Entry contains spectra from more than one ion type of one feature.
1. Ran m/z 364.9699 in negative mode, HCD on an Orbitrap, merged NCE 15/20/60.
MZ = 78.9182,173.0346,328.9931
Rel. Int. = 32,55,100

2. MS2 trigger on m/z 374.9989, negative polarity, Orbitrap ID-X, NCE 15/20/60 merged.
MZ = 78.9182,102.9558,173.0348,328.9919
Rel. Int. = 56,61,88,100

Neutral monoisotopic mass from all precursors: 330.0005 from 364.9699 as [M+Cl]-; 330.0007 from 374.9989 as [M+HCOO]-.
Question: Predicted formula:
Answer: C15H11BrN2O2
Question: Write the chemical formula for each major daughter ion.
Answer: from the [M+Cl]- precursor, 328.9931 C15H10BrN2O2-
Question: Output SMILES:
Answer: c1cc(NC(=O)c2ccc(Br)cc2)cc2c1NC(=O)C2
